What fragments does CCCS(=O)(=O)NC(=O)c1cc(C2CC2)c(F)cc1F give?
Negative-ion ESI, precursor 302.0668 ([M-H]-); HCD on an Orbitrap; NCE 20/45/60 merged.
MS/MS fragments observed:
+++ above 30% of base peak: 133.045 [C9H6F-]	302.065 [C13H14F2NO3S-] | ++ 5-30%: 41.998 [CNO-]	151.055	153.051 [C9H7F2-]
